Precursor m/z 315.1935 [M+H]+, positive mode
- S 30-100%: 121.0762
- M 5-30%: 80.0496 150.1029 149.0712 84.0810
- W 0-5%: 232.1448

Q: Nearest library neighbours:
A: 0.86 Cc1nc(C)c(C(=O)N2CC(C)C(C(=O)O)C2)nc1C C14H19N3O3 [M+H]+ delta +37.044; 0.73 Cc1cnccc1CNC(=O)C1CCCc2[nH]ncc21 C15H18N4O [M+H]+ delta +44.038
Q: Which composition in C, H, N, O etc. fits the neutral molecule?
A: C16H22N6O
Q: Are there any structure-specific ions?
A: 84.0810 = tetrahydropyridinium (piperidine type)
Q: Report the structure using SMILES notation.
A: Cc1nc(C2CCCCN2C(=O)c2nc(C)c(C)nc2C)n[nH]1
Q: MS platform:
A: Bruker timsTOF Pro 2
Q: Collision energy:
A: 40 eV
Q: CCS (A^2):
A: 174.1
